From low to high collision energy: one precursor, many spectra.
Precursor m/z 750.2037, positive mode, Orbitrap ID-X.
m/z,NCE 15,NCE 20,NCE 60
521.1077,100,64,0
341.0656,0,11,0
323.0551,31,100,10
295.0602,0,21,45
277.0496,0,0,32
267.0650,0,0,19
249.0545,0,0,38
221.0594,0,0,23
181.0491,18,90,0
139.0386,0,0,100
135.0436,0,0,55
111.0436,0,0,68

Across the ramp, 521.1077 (C27H21O11+) is the base peak at the low end and 139.0386 (C7H7O3+) at the high end.
ADDUCT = [M+NH4]+
FRAGMENTS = 521.1077 C27H21O11+, 341.0656 C18H13O7+, 323.0551 C18H11O6+, 295.0602 C17H11O5+, 277.0496 C17H9O4+, 267.0650 C16H11O4+, 249.0545 C16H9O3+, 221.0594 C15H9O2+
FORMULA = C37H32O16
NAME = 9''-Methyl salvianolate B
SMILES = COC(=O)C(Cc1ccc(O)c(O)c1)OC(=O)C1c2c(C=CC(=O)OC(Cc3ccc(O)c(O)c3)C(=O)O)ccc(O)c2OC1c1ccc(O)c(O)c1
